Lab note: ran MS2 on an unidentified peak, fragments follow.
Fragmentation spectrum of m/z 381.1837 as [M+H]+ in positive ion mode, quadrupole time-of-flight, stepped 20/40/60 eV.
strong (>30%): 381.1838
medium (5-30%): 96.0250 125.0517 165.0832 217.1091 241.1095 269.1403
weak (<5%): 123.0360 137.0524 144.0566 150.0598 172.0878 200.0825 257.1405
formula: C20H21FN6O
name: 6-ethyl-2-(6-{[1-(3-fluoropyridin-2-yl)pyrrolidin-3-yl]amino}pyridin-3-yl)-3,4-dihydropyrimidin-4-one
smiles: CCc1cc(=O)[nH]c(-c2ccc(NC3CCN(c4ncccc4F)C3)nc2)n1
